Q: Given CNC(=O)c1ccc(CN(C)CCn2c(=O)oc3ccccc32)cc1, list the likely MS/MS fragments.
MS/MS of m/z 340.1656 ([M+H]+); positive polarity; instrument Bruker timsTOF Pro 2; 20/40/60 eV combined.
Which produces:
77.0386	34
90.0466	49
91.0544	56
105.0648	28
107.0495	46
118.0416	42
119.0735	65
120.0812	999
148.0762	522
191.0820	33
309.1235	145
340.1661	409
